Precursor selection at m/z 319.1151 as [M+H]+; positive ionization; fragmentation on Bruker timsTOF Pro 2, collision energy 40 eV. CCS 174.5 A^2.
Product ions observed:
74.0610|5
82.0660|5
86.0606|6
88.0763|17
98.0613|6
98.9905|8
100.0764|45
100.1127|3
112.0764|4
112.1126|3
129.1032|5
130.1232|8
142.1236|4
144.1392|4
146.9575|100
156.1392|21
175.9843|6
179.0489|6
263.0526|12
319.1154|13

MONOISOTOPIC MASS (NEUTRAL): 318.1072
Fragment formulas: 156.1392 C9H18NO+, 146.9575 C4H3O2S2+, 100.0764 C5H10NO+
What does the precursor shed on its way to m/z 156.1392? C4H5NO2S2
Identify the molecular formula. C13H22N2O3S2
Structure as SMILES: C1(CNS(=O)(=O)c2cccs2)CN(CC(C)C)CCO1
